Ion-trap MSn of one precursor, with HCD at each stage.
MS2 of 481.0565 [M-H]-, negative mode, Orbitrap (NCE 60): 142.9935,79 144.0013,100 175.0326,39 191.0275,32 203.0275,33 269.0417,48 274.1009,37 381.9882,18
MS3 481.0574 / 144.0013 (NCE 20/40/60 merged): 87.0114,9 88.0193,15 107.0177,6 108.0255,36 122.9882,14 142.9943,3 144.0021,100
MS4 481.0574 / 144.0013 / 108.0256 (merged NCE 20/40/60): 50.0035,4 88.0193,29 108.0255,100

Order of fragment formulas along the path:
C20H19ClFN4O3S2-, minus C14H15N3O3S2 gives C6H4ClFN-, minus ClH gives C6H3FN-
formula	C20H20ClFN4O3S2
smiles	Cc1csc(-c2cc(S(=O)(=O)Nc3cc(F)ccc3Cl)cn2CC(=O)N2CCCC2)n1
